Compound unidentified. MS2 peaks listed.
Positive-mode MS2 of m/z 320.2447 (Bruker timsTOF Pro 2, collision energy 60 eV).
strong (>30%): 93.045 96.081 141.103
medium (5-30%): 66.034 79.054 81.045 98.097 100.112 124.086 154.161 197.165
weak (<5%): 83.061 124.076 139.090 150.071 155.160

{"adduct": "[M+H]+", "formula": "C17H29N5O", "smiles": "C1CC(CNC(=O)N(C)Cc2cnccn2)CN(CC(C)C)C1", "name": "1-methyl-3-{[1-(2-methylpropyl)piperidin-3-yl]methyl}-1-[(pyrazin-2-yl)methyl]urea"}
